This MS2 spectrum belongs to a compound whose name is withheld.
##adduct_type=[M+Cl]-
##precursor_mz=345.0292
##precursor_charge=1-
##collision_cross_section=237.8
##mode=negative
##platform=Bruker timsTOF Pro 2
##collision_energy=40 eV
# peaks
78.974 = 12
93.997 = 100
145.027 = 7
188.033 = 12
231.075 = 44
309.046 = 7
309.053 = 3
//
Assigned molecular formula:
C11H13F3N2O3S
State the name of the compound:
N-(2-methanesulfonamidoethyl)-4-(trifluoromethyl)benzamide
Structure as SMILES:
C(F)(F)(F)c1ccc(C(=O)NCCNS(C)(=O)=O)cc1
